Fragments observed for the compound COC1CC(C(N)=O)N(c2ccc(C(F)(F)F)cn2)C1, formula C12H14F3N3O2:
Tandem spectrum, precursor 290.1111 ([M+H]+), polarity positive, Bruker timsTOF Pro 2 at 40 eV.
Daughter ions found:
- short, up to 5%: 186.0533
- medium, 5 to 30%: 245.0908
- tall, over 30%: 213.0644
CCS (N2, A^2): 156.5
